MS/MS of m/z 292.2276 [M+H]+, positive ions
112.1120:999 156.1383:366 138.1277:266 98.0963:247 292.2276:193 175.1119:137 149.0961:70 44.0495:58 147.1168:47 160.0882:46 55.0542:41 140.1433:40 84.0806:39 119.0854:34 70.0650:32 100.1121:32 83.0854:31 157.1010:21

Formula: C18H29NO2
Diagnostic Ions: 84.0806 = tetrahydropyridinium (piperidine type)
Smiles: Cc1cc(C)c(C)c(OCC(O)CN2CCCCC2C)c1
Instrument: Orbitrap ID-X
Collision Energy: NCE 45%
